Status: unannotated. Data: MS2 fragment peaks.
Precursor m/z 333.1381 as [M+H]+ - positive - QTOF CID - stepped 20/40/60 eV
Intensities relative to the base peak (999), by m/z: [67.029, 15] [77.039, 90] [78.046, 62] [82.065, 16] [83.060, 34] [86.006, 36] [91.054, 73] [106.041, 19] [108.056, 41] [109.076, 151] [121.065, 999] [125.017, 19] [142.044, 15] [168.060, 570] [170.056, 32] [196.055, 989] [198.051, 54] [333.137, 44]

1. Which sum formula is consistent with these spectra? C16H20N4O2S
2. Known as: 2-[(4-amino-6-methylpyrimidin-2-yl)sulfanyl]-N-[(4-methoxyphenyl)methyl]propanamide
3. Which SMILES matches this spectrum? COc1ccc(CNC(=O)C(C)Sc2nc(C)cc(N)n2)cc1
